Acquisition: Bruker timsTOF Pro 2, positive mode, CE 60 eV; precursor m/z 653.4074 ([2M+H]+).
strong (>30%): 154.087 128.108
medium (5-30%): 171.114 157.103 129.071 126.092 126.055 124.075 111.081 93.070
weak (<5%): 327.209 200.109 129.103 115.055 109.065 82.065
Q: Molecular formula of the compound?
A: C20H26N2O2
Q: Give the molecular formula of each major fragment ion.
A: 157.103 C12H13+, 154.087 C8H12NO2+, 129.071 C10H9+, 128.108 C7H14NO+, 111.081 C7H11O+
Q: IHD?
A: 9
Q: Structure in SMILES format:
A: O=C(NCC1CC12CCc1ccccc12)N1CCC2(CCOC2)C1
